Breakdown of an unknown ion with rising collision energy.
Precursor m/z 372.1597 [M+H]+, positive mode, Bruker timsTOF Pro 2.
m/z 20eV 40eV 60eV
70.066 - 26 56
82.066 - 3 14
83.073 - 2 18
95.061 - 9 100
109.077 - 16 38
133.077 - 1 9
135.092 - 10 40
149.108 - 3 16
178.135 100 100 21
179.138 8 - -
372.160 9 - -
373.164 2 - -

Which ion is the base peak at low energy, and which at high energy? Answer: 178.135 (C10H16N3+) and 95.061 (C5H7N2+), respectively.
formula	C19H22ClN5O
smiles	n1ccc(C2CCCN(CCc3nc(-c4cccc(Cl)c4)no3)C2)n1C
name	1-{2-[3-(3-chlorophenyl)-1,2,4-oxadiazol-5-yl]ethyl}-3-(1-methyl-1H-pyrazol-5-yl)piperidine
